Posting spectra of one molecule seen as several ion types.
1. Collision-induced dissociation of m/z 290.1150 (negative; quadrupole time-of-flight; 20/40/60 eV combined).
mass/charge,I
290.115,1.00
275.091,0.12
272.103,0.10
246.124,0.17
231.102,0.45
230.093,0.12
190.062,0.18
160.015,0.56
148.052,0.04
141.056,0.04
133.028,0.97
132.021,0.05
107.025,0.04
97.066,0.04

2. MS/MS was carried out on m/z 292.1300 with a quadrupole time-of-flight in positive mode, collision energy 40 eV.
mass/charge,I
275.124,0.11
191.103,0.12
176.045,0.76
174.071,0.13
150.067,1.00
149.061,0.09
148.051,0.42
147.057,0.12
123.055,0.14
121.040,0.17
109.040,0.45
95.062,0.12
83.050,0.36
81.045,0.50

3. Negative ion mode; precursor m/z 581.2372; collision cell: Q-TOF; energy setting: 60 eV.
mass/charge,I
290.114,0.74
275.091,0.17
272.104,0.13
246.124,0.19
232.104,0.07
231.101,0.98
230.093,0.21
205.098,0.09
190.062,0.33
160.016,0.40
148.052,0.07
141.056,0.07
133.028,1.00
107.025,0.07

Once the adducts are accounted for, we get 291.1223 from 290.1150 as [M-H]-; 291.1227 from 292.1300 as [M+H]+; 291.1222 from 581.2372 as [2M-H]-.
Suggest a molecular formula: C14H17N3O4. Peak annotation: from the [M-H]- precursor, 275.091 C13H13N3O4-; 246.124 C13H16N3O2-; 230.093 C12H12N3O2-; 190.062 C9H8N3O2-; 160.015 C7H2N3O2-. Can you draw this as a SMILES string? Cc1noc2ncc(NC(=O)CC(C)(C)CC(=O)O)cc12.
